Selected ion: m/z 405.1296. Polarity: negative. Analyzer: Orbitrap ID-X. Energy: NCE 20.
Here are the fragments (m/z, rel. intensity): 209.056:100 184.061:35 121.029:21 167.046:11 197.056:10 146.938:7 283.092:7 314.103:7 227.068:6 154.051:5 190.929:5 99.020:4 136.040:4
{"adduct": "[M-H]-", "candidate_formulas": "C15H26F3O7P (+0.1 ppm), C19H22N2O8 (-1.8 ppm), C16H28ClN4O2PS (+2.4 ppm), C15H30Cl2FN2O3P (+3.4 ppm); 85 CHNOPSFCl formulas within 5 ppm", "formula": "C19H22N2O8", "fragments": "314.103 C17H16NO5-; 283.092 C12H15N2O6-; 227.068 C9H11N2O5-; 209.056 C9H9N2O4-; 197.056 C8H9N2O4-; 184.061 C8H10NO4-; 167.046 C7H7N2O3-; 121.029 C7H5O2-", "smiles": "C=C1CCOC2(C(O)C(C)(O)COC(=O)c3ccccc3)NC(=O)C1(O)NC2=O", "name": "Bicyclomycin benzoate"}
